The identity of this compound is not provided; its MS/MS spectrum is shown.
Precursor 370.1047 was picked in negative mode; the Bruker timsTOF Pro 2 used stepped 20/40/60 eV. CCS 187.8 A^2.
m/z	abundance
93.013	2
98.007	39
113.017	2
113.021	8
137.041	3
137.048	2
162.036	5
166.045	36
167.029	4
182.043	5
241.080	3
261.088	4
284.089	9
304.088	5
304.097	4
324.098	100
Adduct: [M+HCOO]-
Fragments: 324.098 C15H16F2N3OS-, 166.045 C7H8N3S-, 98.007 C4H4NS-
Formula: C15H17F2N3OS
Groups: urea, benzene ring, thiazole, aryl fluoride
Smiles: Cc1csc(C(C)NC(=O)NC(C)c2ccc(F)cc2F)n1
